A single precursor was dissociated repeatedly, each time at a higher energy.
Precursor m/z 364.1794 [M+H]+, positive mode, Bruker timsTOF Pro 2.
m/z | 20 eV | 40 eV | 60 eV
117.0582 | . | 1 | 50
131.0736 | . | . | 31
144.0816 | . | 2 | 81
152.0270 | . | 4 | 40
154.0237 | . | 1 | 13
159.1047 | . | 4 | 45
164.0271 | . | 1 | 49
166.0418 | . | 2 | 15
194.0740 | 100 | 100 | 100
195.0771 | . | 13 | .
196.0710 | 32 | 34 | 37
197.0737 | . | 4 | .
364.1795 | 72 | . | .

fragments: 194.0740 C11H13ClN+, 166.0418 C9H9ClN+, 164.0271 C9H7ClN+, 159.1047 C11H13N+, 152.0270 C8H7ClN+, 144.0816 C10H10N+, 131.0736 C9H9N+, 117.0582 C8H7N+
formula: C19H26ClN3O2
smiles: CC(=O)NC1CCCN(C(=O)CN2CC(C)(C)c3c(Cl)cccc32)C1
